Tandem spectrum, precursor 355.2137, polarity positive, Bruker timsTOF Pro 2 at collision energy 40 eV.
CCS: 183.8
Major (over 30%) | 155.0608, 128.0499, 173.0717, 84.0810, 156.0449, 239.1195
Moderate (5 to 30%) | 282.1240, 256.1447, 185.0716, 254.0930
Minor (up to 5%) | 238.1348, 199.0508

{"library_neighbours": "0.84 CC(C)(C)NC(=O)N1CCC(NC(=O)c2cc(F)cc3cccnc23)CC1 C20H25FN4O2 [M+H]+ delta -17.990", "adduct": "[M+H]+", "neutral_mass": "354.2056", "candidate_formulas": "C15H29F3N4S (-0.2 ppm), C20H26N4O2 (+2.4 ppm), C10H24F2N10O2 (+3.5 ppm), C12H30N6O4S (+4.2 ppm); 38 CHNOPSFCl formulas within 10 ppm", "formula": "C20H26N4O2", "diagnostic_ions": "84.0810 = tetrahydropyridinium (piperidine type)", "smiles": "CC(C)(C)NC(=O)N1CCC(NC(=O)c2nccc3ccccc23)CC1"}
